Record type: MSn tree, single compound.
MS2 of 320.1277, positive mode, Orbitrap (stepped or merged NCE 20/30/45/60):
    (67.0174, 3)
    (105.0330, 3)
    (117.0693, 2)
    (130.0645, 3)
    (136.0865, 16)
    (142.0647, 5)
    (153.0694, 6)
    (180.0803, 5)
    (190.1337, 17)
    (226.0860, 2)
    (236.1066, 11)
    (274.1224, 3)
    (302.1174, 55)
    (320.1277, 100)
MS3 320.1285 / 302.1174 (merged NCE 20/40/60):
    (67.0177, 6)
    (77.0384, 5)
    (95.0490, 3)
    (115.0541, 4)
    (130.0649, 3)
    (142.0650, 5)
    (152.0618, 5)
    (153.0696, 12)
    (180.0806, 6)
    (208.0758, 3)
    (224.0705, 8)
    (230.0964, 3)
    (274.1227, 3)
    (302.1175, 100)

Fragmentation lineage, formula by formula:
C20H18NO3+, minus H2O gives C20H16NO2+
ADDUCT: [M+H]+
FORMULA: C20H17NO3
SMILES: CC(=O)c1c(O)c(C)c(-c2ccccc2)n(-c2ccccc2)c1=O
